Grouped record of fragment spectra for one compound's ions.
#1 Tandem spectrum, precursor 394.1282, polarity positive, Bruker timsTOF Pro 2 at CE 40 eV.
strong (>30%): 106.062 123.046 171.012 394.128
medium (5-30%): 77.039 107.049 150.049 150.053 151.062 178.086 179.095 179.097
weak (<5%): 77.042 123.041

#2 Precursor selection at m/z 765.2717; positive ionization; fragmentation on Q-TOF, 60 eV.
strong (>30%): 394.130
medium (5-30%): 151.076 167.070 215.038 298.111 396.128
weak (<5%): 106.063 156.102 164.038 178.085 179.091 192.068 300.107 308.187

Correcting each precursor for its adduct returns 371.1390 from 394.1282 as [M+Na]+, 371.1412 from 765.2717 as [2M+Na]+.
1. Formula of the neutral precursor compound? C17H25NO6S
2. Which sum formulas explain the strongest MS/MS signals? from the [2M+Na]+ precursor, 394.130 C17H25NNaO6S+, 298.111 C14H20NO4S+, 215.038 C9H11O4S+, 151.076 C9H11O2+
3. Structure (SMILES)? CCOC(=O)C1CCCCN1S(=O)(=O)c1cc(OC)c(OC)cc1C
4. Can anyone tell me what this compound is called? ethyl 1-(4,5-dimethoxy-2-methylbenzenesulfonyl)piperidine-2-carboxylate
